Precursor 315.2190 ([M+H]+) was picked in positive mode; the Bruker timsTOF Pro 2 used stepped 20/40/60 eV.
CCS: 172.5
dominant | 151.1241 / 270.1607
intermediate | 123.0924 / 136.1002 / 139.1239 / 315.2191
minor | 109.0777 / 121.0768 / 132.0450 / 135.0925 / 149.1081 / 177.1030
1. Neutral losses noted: C2H7N (dimethylamine or ethylamine) to 270.1607
2. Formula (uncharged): C18H26N4O
3. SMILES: CCc1nn(C)c(CC)c1CNc1cccc(C(=O)N(C)C)c1
